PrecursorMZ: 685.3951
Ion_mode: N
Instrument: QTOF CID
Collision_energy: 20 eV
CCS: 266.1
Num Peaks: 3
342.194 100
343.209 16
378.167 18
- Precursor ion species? [2M-H]-
- Give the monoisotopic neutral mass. 343.2008
- Neutral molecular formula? C18H25N5O2
- What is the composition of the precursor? C36H49N10O4-
- Peak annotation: 342.194 C18H24N5O2-
- Equivalents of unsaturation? 9
